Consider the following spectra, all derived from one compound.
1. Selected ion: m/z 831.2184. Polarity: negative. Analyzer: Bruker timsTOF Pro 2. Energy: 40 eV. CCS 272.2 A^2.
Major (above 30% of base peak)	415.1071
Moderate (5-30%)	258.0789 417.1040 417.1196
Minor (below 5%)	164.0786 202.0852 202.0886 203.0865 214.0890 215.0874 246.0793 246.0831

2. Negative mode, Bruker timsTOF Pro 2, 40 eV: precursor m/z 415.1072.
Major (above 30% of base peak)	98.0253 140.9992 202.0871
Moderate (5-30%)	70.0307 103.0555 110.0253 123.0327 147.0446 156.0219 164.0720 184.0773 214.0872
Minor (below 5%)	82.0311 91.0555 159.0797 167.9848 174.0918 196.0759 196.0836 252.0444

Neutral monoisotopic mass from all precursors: 416.1128 from 831.2184 as [2M-H]-; 416.1145 from 415.1072 as [M-H]-.
formula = C21H21ClN2O5
fragments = from the [2M-H]- precursor, 415.1071 C21H20ClN2O5-
smiles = N(C(=O)C1CC(=O)N(c2cc(Cl)ccc2OC)C1)C(Cc1ccccc1)C(=O)O
name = 2-{[1-(5-chloro-2-methoxyphenyl)-5-oxopyrrolidin-3-yl]formamido}-3-phenylpropanoic acid
